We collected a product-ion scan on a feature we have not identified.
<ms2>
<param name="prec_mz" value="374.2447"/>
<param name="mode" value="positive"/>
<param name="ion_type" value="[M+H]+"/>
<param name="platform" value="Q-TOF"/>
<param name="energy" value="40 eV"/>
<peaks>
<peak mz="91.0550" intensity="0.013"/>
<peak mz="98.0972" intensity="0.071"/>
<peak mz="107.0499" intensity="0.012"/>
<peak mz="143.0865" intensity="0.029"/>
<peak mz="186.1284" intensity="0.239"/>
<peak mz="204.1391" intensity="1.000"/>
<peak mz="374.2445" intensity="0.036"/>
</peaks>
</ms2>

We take [M+H]+, so the intact neutral weighs 374.2447 - 1.0073 = 373.2374 Da.
Formula: C21H31N3O3, +2.4 ppm, RDBE 8 (one of 28 candidates at 10 ppm).
My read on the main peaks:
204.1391 C13H18NO+, loss of C8H14N2O2
186.1284 C13H16N+, loss of C8H16N2O3
98.0972 C6H12N+, loss of C15H20N2O3
Putative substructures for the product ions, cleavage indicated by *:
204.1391 *CN1CCCC(CO)(c2ccccc2)C1
186.1284 *CN1CCCC(C*)(c2ccccc2)C1
Solution: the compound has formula C21H31N3O3 and SMILES CNC(=O)C1CCN(C(=O)CN2CCCC(CO)(c3ccccc3)C2)CC1.
